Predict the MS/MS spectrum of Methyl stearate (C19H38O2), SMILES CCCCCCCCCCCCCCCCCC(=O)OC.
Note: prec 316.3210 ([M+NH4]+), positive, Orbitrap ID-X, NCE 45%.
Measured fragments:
over 30%: 57.0698 [C4H9+] / 70.0650 / 71.0853 [C5H11+] / 88.0756 / 106.0862
5 to 30%: 41.0385 [C3H5+] / 43.0542 [C3H7+] / 44.0495 / 85.1010 [C6H13+] / 102.0912 / 316.3224
